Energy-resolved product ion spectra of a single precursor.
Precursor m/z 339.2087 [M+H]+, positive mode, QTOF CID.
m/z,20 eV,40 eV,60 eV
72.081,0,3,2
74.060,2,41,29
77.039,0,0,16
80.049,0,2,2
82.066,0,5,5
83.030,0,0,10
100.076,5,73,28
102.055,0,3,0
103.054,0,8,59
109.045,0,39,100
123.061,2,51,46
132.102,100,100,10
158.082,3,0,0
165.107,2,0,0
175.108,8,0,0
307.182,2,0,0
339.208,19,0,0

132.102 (C6H14NO2+) dominates at low energy and 109.045 (C7H6F+) at high energy.
- Neutral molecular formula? C18H27FN2O3
- Structure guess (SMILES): COCC1CN(C(=O)NC(c2cccc(F)c2)C(C)(C)C)CCO1
